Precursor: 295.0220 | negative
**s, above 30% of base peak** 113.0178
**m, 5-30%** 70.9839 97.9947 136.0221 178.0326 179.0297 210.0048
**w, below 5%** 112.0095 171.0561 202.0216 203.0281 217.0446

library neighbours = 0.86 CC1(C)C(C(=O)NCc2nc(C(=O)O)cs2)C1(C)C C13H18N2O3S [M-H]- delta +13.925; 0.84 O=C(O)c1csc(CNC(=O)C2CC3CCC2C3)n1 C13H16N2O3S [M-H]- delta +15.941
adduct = [M-H]-
neutral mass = 296.0289
candidate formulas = C12H12N2O3S2 (+1.2 ppm), C9H13FN2O4S2 (-2.7 ppm), C12H15ClF2S2 (+7.1 ppm); 74 CHNOPSFCl formulas within 10 ppm
formula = C12H12N2O3S2
precursor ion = C12H11N2O3S2-
fragments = 136.0221 C7H6NS-; 113.0178 C4H5N2S-
smiles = c1c(C)sc(C)c1C(=O)NCc1nc(C(=O)O)cs1
instrument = Bruker timsTOF Pro 2
collision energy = 40 eV
ccs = 173.0
